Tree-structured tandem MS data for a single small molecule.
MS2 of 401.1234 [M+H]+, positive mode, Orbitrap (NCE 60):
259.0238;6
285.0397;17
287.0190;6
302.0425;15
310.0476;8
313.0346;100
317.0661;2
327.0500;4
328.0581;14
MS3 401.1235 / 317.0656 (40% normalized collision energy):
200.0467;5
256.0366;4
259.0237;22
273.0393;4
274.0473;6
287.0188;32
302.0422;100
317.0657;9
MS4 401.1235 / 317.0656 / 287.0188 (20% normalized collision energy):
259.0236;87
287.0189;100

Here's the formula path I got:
C21H21O8+, minus C5H8O gives C16H13O7+, minus C2H6 gives C14H7O7+
FORMULA	C21H20O8
SMILES	COc1c2c(c(O)c3c(=O)c4c(OC)c(O)ccc4oc13)C1CCCC(C)(O2)O1
